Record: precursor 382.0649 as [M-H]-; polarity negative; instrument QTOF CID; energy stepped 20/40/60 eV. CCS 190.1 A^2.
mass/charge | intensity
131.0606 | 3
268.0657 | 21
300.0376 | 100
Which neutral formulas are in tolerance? C17H14ClN7S (+0.5 ppm), C14H14FN5O5S (+5.8 ppm), C14H18ClN7S2 (-8.3 ppm); 167 CHNOPSFCl formulas within 10 ppm
What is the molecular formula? C17H14ClN7S
Which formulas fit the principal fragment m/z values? 300.0376 C15H11ClN3S-
What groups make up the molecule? thioether, benzene ring, aryl chloride
Annotated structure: Cc1ccc(-n2c(SCc3nnn[nH]3)nnc2-c2cccc(Cl)c2)cc1
Title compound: 5-({[5-(3-chlorophenyl)-4-(4-methylphenyl)-4H-1,2,4-triazol-3-yl]sulfanyl}methyl)-1H-1,2,3,4-tetrazole
